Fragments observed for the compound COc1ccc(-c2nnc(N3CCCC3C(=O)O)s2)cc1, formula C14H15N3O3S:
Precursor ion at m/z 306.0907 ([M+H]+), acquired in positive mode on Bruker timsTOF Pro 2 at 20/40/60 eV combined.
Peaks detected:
# intense, over 30%
133.053 260.086 [C13H14N3OS+] 306.091 [C14H16N3O3S+]
# moderate, 5 to 30%
90.034 103.042
# faint, up to 5%
118.030 191.028 [C9H7N2OS+]
